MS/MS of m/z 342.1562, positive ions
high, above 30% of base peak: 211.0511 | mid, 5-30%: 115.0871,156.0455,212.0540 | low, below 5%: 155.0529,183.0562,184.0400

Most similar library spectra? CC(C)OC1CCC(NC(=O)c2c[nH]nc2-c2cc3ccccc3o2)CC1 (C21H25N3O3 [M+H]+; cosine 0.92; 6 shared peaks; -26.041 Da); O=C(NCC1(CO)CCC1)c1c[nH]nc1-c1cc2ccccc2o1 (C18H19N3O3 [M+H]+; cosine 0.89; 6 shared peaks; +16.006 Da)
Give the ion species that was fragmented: [M+H]+
Monoisotopic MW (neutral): 341.1488
Formula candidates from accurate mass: C17H19N5O3 (+0.4 ppm), C12H22F3N5OS (-2.3 ppm), C14H20FN5O4 (-3.0 ppm), C14H25F2NO4S (+4.9 ppm); 43 CHNOPSFCl formulas within 10 ppm
Assigned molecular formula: C17H19N5O3
Hydrogen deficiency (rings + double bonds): 11
Any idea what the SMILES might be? CN(C)C(=O)NCCNC(=O)c1c[nH]nc1-c1cc2ccccc2o1
MS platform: Bruker timsTOF Pro 2
Energy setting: 40 eV
Collision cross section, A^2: 184.4
